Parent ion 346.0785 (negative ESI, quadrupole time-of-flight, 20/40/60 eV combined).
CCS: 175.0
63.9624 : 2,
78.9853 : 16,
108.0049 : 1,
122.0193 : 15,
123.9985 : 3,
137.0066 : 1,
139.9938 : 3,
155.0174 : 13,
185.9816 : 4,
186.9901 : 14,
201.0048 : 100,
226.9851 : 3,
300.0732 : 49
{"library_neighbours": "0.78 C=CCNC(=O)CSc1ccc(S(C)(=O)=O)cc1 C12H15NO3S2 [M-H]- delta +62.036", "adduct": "[M+HCOO]-", "neutral_mass": "301.0806", "candidate_formulas": "C13H19NO3S2 (-1.1 ppm), C12H19Cl2F2NO (-2.9 ppm), C11H18F3NOS2 (+7.0 ppm), C6H11ClF3N9 (+8.3 ppm); 43 CHNOPSFCl formulas within 10 ppm", "formula": "C13H19NO3S2", "smiles": "CC(C)CNC(=O)CSc1ccc(S(C)(=O)=O)cc1"}
